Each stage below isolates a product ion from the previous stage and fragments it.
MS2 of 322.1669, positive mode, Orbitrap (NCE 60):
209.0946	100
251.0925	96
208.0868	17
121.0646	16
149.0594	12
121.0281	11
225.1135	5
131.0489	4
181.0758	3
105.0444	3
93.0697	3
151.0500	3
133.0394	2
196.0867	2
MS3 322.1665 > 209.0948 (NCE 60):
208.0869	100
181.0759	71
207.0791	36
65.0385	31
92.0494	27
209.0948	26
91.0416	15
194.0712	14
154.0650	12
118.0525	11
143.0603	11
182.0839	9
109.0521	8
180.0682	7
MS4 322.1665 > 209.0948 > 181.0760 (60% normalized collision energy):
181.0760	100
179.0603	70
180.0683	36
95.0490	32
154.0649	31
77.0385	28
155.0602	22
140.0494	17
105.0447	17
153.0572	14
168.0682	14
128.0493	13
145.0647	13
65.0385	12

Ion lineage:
C18H20N5O+ -(C5H9N2O)-> C13H11N3+ -(CH2N)-> C12H9N2+
ADDUCT	[M+H]+
FORMULA	C18H19N5O
SMILES	O=C(NCc1ccc(-n2cnc3ccccc32)nc1)NC1CCC1
